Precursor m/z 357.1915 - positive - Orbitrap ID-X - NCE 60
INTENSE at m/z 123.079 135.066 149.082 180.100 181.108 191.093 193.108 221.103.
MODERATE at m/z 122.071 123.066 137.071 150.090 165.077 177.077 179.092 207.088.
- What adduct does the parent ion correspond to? [M+H]+
- Neutral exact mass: 356.1848
- what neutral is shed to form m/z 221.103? C9H12O
- Which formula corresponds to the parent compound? C19H24N4O3
- What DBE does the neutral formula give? 10
- Functional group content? amide, aniline nitrogen, benzene ring, morpholine, pyrimidine
- Proposed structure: CC(C)c1ccc(OCC(=O)Nc2cc(N3CCOCC3)ncn2)cc1
